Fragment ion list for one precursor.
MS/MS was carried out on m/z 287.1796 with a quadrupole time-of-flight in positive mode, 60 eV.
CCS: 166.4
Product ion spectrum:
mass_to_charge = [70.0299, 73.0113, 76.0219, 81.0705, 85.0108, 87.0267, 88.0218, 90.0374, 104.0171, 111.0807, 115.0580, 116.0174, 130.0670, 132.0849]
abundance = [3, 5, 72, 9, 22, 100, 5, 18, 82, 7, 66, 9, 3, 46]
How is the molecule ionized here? [M+H]+. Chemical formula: C14H26N2O2S. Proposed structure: CC1CC(NC(=O)N2CCSCCC2C)CC(C)O1.
